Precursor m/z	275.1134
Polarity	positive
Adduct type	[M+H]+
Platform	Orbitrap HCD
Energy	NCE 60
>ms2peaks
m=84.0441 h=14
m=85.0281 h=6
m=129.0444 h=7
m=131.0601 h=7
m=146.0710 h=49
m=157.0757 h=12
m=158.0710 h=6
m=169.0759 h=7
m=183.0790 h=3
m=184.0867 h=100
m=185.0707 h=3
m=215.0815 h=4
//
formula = C13H14N4O3
smiles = NC(=O)CCC(Nc1ncnc2ccccc12)C(=O)O
